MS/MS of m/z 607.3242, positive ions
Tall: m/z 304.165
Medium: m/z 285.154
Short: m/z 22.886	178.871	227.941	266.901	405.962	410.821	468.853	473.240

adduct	[2M+H]+
formula	C16H21N3O3
fragments	304.165 C16H22N3O3+
instrument	Bruker timsTOF Pro 2
collision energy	20 eV
ccs	230.2
